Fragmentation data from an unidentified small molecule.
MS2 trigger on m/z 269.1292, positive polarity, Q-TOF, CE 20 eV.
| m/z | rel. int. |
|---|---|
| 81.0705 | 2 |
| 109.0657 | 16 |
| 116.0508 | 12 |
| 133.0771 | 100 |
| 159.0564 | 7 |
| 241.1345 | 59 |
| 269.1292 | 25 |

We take [M+H]+, so the intact neutral weighs 269.1292 - 1.0073 = 268.1219 Da.
At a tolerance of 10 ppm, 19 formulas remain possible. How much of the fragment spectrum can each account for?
C13H17FN2O3 -1.5 ppm, 97%
C7H18FN6O2P +2.4 ppm, 100%
C16H16N2O2 +2.8 ppm, 100%
C9H13FN8O +8.5 ppm, 100%
Tie-break: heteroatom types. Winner C16H16N2O2 (+2.8 ppm, RDBE 10); runner-up C9H13FN8O needs more element kinds.
Proposed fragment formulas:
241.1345 C15H17N2O+, loss of carbon monoxide (CO)
159.0564 C9H7N2O+, loss of C7H10O
133.0771 C8H9N2+, loss of C8H8O2
116.0508 C8H6N+, loss of C8H11NO2
109.0657 C7H9O+, loss of C9H8N2O
Substructures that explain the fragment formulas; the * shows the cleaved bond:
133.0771 *N(*)Cc1ccccc1C#N
116.0508 *Cc1ccccc1C#N
The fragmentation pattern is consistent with N#Cc1ccccc1CN1C(=O)CC2(CCCC2)C1=O, formula C16H16N2O2.
